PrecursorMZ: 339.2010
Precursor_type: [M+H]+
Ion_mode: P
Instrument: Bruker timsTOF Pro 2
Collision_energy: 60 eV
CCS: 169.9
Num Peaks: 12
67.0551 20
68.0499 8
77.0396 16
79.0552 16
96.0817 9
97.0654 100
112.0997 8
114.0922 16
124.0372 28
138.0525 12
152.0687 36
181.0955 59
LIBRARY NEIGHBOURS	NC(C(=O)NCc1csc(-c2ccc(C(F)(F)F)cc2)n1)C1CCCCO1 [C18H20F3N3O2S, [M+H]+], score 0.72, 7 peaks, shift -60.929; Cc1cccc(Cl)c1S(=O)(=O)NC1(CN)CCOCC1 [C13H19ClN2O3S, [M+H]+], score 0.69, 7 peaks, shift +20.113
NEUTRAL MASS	338.1930
CANDIDATE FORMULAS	C17H27FN4S (-1.0 ppm), C14H25F3N4O2 (+2.3 ppm), C12H22N10O2 (+3.0 ppm), C17H24F2N4O (+5.6 ppm); 30 CHNOPSFCl formulas within 10 ppm
FORMULA	C14H25F3N4O2
PRECURSOR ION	C14H26F3N4O2+
GROUPS	amide; primary amine; secondary amine; tertiary amine; piperazine; trifluoromethyl
SMILES	NC(C(=O)NCC(N1CCNCC1)C(F)(F)F)C1CCOCC1
NAME	2-amino-2-(oxan-4-yl)-N-[3,3,3-trifluoro-2-(piperazin-1-yl)propyl]acetamide
